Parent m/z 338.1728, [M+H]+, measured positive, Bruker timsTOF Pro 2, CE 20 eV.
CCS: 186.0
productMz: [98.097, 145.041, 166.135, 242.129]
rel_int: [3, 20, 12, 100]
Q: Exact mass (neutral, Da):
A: 337.1651
Q: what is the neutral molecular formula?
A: C17H19N7O
Q: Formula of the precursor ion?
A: C17H20N7O+
Q: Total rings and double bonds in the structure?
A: 12
Q: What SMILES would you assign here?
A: C1CCC(Cn2cccn2)N(C(=O)c2ccc(-n3cnnn3)cc2)C1
